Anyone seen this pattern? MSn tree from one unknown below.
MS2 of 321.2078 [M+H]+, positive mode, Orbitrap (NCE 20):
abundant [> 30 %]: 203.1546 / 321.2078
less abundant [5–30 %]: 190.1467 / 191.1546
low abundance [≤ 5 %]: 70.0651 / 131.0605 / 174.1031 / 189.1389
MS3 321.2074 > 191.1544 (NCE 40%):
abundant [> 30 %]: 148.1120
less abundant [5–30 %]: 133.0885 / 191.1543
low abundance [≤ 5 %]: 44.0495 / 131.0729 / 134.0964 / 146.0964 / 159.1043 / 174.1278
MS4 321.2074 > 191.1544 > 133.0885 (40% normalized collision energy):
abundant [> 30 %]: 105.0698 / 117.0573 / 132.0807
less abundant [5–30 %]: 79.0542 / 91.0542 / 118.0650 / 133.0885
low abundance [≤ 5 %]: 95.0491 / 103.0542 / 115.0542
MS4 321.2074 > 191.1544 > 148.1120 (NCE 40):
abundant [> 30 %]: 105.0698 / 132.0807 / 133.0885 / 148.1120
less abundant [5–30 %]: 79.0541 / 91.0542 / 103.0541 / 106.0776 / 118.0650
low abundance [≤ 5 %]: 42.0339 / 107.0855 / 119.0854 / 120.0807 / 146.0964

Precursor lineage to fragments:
C20H25N4+ -(C8H6N2)-> C12H19N2+ -(C3H8N)-> C9H11N+
C20H25N4+ -(C8H6N2)-> C12H19N2+ -(C2H5N)-> C10H14N+
formula: C20H24N4
smiles: Cc1ccc(N2CCN(Cc3nc4ccccc4[nH]3)CC2)cc1C
